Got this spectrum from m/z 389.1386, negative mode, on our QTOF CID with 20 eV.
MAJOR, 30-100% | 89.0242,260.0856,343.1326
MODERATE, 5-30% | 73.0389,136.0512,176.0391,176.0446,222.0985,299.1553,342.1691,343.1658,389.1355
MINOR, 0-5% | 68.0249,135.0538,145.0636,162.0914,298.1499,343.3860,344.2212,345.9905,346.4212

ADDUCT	[M+HCOO]-
NEUTRAL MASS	344.1397
PRECURSOR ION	C17H18FN6O4-
FRAGMENTS	343.1326 C16H16FN6O2-; 260.0856 C13H11FN3O2-; 136.0512 C6H6N3O-; 68.0249 C2H2N3-
NEUTRAL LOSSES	CH2O2 (formic acid from the adduct) to 343.1326
FORMULA	C16H17FN6O2
RDBE	11
GROUPS	alcohol, tertiary amine, benzene ring, pyrrolidine, aryl fluoride
NAME	1-{[3-(4-fluorophenyl)-1,2,4-oxadiazol-5-yl]methyl}-3-[(1H-1,2,3-triazol-1-yl)methyl]pyrrolidin-3-ol
SMILES	OC1(Cn2ccnn2)CCN(Cc2nc(-c3ccc(F)cc3)no2)C1
